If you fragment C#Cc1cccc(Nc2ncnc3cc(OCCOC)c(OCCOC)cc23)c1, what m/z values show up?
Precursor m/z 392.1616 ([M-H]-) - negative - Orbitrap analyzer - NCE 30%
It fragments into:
mz,intensity,formula
333.1105,100,
274.0610,61,C16H8N3O2-
302.0922,38,C18H12N3O2-
275.0689,32,
392.1600,20,C22H22N3O4-
288.0767,17,C17H10N3O2-
332.1027,3,C19H14N3O3-
